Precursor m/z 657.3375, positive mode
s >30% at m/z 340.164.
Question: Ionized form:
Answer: [2M+Na]+
Question: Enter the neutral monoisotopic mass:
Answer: 317.1739
Question: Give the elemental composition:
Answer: C17H23N3O3
Question: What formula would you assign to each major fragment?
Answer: 340.164 C17H23N3NaO3+
Question: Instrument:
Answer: Bruker timsTOF Pro 2
Question: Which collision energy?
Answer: 20/40/60 eV combined
Question: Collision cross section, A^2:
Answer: 258.0
